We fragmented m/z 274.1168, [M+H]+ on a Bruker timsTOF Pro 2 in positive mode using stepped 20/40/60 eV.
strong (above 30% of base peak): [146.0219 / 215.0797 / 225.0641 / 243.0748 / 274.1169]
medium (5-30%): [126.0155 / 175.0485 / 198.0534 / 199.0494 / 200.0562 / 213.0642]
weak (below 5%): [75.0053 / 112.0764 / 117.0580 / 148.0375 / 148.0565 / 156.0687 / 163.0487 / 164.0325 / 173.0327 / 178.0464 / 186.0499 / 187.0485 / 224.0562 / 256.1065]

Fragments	243.0748 C11H10F3N2O+; 225.0641 C11H8F3N2+; 215.0797 C10H10F3N2+; 175.0485 C7H6F3N2+; 146.0219 C6H3F3N+
Formula	C12H14F3N3O
Smiles	CNC(=O)C1CCN(c2cc(C(F)(F)F)ccn2)C1
